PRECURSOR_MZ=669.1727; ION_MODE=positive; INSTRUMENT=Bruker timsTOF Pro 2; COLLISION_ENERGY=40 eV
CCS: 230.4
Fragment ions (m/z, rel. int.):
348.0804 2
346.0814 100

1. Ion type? [2M+Na]+
2. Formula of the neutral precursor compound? C12H16F3N3O2S
